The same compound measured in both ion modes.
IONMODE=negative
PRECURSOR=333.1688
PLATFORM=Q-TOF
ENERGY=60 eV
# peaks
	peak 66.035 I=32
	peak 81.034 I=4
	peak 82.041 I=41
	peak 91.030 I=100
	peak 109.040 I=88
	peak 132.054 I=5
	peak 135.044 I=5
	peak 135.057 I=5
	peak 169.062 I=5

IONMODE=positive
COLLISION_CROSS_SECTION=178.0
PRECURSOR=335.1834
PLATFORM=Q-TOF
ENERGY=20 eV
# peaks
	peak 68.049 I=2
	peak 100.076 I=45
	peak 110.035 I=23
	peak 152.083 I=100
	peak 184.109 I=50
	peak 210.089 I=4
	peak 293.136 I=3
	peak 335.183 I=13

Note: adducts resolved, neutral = 334.1761 from 333.1688 as [M-H]-, 334.1761 from 335.1834 as [M+H]+.
Formula: C15H22N6O3
Fragments: from the [M-H]- precursor, 135.057 C7H7N2O-, 109.040 C5H5N2O-, 91.030 C5H3N2-, 82.041 C3H4N3-, 66.035 C4H4N-
Smiles: COC1CC(c2nc(C)no2)N(C(=O)Nc2ccnn2C(C)C)C1
